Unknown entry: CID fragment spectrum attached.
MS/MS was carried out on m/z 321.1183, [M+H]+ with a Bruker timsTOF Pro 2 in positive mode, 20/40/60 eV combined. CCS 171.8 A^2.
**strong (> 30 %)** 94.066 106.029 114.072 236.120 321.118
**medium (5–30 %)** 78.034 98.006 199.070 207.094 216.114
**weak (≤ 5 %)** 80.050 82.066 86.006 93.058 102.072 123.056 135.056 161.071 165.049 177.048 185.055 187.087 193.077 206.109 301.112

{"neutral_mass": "320.1107", "precursor_ion": "C15H18FN4OS+", "fragments": "236.120 C12H15FN3O+, 114.072 C6H9FN+, 94.066 C6H8N+", "formula": "C15H17FN4OS", "rdbe": "9", "groups": "amide; tertiary amine; pyridine; pyrrolidine; thiazole", "smiles": "O=C(NCC1CC(F)CN1Cc1nccs1)c1ccncc1"}
